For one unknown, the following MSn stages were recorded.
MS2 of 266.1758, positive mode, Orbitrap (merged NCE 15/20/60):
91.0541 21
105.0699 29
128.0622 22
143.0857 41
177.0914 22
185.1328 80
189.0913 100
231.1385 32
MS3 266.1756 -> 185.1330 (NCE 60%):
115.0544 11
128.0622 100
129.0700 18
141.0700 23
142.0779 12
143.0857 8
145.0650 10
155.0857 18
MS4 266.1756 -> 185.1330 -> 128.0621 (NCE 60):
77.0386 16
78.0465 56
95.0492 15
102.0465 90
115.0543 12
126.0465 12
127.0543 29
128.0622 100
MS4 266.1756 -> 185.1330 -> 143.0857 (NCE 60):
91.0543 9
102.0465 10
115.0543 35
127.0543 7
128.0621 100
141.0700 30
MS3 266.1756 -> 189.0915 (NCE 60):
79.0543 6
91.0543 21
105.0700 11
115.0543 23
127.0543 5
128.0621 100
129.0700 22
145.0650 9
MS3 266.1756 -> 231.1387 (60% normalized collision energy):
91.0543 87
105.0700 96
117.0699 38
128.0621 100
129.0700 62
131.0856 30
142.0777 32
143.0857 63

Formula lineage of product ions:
C15H24NO3+ -(CH7NO3)-> C14H17+ -(C4H9)-> C10H8+
C15H24NO3+ -(CH7NO3)-> C14H17+ -(C3H6)-> C11H11+
C15H24NO3+ -(C3H11NO)-> C12H13O2+
C15H24NO3+ -(H5NO)-> C15H19O2+
Question: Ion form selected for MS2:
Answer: [M+NH4]+
Question: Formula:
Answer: C15H20O3
Question: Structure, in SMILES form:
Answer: C=C1C(=O)OC23C1CCC(C)C2CCC1(C)OC13
Question: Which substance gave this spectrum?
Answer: Arteannuin B
Question: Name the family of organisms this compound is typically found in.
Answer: Asteraceae
